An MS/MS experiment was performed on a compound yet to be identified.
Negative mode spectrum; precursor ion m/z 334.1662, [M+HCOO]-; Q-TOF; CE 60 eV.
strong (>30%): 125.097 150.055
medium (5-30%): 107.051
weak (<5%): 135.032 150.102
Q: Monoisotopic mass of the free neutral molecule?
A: 289.1678
Q: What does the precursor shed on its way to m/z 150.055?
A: C10H16O3
Q: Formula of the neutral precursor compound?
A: C17H23NO3
Q: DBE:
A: 7
Q: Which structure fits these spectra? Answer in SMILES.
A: COc1cccc(C(=O)NCCC2(O)CC3CCC2C3)c1
